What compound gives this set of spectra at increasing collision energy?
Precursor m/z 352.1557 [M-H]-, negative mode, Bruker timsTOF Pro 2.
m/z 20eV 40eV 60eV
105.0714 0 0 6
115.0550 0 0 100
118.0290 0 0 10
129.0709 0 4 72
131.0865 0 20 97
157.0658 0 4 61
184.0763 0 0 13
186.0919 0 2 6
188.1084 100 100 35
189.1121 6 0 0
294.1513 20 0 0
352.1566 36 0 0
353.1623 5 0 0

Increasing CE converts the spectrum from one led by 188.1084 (C12H14NO-) to one led by 115.0550 (C9H7-).
{"formula": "C21H23NO4", "smiles": "Cc1ccccc1C1CC1C(=O)N(C)Cc1ccc(OCC(=O)O)cc1", "name": "rac-2-[4-({N-methyl-1-[(1R,2R)-2-(2-methylphenyl)cyclopropyl]formamido}methyl)phenoxy]acetic acid"}
